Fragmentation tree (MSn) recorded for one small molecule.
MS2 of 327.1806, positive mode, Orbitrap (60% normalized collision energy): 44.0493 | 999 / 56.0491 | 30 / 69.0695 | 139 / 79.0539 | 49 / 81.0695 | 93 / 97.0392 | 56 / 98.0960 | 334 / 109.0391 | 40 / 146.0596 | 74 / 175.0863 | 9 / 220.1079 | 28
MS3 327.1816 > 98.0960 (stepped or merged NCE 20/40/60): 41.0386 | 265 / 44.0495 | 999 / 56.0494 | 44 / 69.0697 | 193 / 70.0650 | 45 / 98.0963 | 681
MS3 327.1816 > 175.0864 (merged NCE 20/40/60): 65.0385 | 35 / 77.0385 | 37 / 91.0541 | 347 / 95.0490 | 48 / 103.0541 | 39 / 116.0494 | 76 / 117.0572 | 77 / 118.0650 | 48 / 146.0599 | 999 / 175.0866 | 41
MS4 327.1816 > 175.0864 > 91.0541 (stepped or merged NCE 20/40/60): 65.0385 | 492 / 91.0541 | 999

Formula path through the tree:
C18H23N4O2+ -(C12H11N3O2)-> C6H12N+
C18H23N4O2+ -(C8H12N2O)-> C10H11N2O+ -(C3H4N2O)-> C7H7+
ADDUCT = [M+H]+
FORMULA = C18H22N4O2
SMILES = Cc1ccc(NC(=O)N2CCCC(COc3ncccn3)C2)cc1
